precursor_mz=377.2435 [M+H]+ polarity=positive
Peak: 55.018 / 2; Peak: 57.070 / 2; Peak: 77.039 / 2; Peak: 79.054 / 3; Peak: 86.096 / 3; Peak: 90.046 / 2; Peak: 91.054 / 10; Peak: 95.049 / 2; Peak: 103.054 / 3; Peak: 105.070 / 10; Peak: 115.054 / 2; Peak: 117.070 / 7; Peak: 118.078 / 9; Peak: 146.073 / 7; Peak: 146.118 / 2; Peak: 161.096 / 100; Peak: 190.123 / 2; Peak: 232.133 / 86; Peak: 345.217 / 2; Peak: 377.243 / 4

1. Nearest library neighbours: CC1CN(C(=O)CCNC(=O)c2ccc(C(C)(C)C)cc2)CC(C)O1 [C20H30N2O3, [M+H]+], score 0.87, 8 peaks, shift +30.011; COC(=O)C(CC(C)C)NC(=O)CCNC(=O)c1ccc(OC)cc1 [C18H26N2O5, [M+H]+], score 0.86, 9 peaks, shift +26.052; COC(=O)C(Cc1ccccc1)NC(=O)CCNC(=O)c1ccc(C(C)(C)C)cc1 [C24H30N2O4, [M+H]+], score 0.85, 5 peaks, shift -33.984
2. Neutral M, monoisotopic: 376.2362
3. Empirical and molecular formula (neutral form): C21H32N2O4
4. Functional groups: ester; amide; methoxy; benzene ring
5. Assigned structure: COC(=O)C(CC(C)C)NC(=O)CCNC(=O)c1ccc(C(C)(C)C)cc1
6. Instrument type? Orbitrap ID-X, MSn scans merged into one pseudo-MS2
7. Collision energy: merged NCE 20/30/40/60
